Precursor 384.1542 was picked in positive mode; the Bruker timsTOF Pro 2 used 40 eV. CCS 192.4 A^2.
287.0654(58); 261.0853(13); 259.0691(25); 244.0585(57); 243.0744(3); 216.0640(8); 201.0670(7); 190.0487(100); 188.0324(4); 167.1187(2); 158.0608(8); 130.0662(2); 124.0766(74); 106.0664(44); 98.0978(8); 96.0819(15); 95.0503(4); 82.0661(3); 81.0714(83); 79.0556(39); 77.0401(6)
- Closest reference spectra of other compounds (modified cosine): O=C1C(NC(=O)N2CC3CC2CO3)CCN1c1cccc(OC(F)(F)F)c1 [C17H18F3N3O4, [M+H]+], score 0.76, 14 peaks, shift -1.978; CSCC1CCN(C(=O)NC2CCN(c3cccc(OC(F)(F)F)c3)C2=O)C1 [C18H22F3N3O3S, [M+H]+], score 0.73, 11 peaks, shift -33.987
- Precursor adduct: [M+H]+
- Which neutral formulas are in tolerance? C18H20F3N3O3 (+3.3 ppm), C13H18F5N7O (-6.2 ppm), C23H20F3NO (-7.2 ppm); 99 CHNOPSFCl formulas within 10 ppm
- Determine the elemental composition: C18H20F3N3O3
- Fragment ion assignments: 287.0654 C12H10F3N2O3+; 261.0853 C11H12F3N2O2+; 259.0691 C11H10F3N2O2+; 244.0585 C11H9F3NO2+; 216.0640 C10H9F3NO+; 98.0978 C6H12N+; 96.0819 C6H10N+; 81.0714 C6H9+
- Mass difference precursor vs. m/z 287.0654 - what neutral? C6H11N
- What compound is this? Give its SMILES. c1ccc(OC(F)(F)F)cc1N1CCC(NC(=O)N2CCC3CC3C2)C1=O
